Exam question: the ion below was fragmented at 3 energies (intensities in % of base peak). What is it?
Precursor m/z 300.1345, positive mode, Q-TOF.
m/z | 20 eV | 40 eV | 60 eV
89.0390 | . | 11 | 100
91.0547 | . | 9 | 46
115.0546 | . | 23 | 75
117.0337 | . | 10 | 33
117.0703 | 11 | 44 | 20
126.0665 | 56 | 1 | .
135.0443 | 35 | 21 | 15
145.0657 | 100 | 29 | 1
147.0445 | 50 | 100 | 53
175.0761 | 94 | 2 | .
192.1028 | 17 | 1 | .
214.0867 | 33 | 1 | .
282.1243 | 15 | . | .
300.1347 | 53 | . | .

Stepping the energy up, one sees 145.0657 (C10H9O+) lose its lead to 89.0390 (C7H5+).
How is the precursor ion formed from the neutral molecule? [M+H]+. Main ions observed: 282.1243 C16H16N3O2+; 214.0867 C13H12NO2+; 192.1028 C11H14NO2+; 175.0761 C11H11O2+; 147.0445 C9H7O2+; 145.0657 C10H9O+; 135.0443 C8H7O2+; 126.0665 C5H8N3O+. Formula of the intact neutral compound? C16H17N3O3. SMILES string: O=C(Cn1cccn1)NCC1(c2ccc3c(c2)OCO3)CC1.
